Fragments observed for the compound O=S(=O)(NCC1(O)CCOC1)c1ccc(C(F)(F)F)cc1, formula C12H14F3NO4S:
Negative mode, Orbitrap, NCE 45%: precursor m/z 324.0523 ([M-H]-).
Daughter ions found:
(223.9988,100%), (160.0370,31%), (161.0211,18%)
(208.9879,13%), (324.0510,9%) C12H13F3NO4S-, (145.0262,8%)
(59.0132,3%) C2H3O2-
